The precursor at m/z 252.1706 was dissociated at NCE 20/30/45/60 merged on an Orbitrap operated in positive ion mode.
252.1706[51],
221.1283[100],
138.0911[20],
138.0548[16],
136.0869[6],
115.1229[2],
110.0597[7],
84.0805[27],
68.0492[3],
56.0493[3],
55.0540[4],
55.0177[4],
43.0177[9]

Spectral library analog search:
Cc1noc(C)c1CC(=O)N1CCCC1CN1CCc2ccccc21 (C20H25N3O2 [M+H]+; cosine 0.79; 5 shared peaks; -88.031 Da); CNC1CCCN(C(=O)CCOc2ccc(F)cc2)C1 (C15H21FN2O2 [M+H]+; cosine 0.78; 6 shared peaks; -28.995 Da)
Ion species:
[M+H]+
Formula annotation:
C13H21N3O2
Which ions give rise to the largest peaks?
221.1283 C12H17N2O2+; 138.0911 C8H12NO+; 138.0548 C7H8NO2+; 110.0597 C6H8NO+; 84.0805 C5H10N+; 55.0540 C4H7+; 55.0177 C3H3O+; 43.0177 C2H3O+
Predicted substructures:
amide; secondary amine; pyrrolidine
Canonical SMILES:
CNCC1CCCN1C(=O)CCc1cc(C)on1
